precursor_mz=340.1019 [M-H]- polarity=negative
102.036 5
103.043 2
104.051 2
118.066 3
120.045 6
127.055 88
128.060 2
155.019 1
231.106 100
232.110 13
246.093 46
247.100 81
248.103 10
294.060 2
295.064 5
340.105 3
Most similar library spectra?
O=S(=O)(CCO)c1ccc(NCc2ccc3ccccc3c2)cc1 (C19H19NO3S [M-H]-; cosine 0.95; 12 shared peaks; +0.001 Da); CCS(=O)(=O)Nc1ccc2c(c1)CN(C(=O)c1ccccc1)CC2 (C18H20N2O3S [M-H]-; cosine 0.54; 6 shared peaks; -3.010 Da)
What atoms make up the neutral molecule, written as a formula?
C19H19NO3S
Which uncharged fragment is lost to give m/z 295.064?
C2H5O
Connectivity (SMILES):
O=S(=O)(CCO)c1ccc(NCc2cccc3ccccc23)cc1
Instrument:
Bruker timsTOF Pro 2
CE:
40 eV
CCS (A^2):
185.8
